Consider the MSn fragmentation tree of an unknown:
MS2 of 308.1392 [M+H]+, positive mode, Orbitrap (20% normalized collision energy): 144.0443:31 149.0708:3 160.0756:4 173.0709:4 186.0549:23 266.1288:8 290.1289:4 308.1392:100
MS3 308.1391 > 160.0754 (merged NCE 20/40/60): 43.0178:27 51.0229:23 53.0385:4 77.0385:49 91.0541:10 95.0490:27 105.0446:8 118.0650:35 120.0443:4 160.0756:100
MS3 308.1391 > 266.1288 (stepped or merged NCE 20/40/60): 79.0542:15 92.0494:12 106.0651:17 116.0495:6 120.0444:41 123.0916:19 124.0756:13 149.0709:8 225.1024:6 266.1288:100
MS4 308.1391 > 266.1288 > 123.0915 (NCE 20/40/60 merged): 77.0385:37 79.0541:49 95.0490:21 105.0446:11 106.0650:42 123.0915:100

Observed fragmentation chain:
C18H18N3O2+ -(C8H8N2O)-> C10H10NO+
C18H18N3O2+ -(C2H2O)-> C16H16N3O+ -(C9H5NO)-> C7H11N2+
{"formula": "C18H17N3O2", "name": "N-(4,6-dimethylpyridin-2-yl)-5-methyl-3-phenyl-1,2-oxazole-4-carboxamide", "smiles": "Cc1cc(C)nc(NC(=O)c2c(-c3ccccc3)noc2C)c1"}
